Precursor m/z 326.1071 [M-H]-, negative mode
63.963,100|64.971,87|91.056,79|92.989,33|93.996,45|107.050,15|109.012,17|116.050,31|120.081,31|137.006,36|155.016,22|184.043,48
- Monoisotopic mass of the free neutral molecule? 327.1140
- Formula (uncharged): C15H21NO5S
- Molecular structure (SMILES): Cc1c(C(=O)O)cccc1S(=O)(=O)N(C)C1CCC(O)CC1
- Instrument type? Bruker timsTOF Pro 2
- CE: 60 eV
- CCS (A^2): 176.9
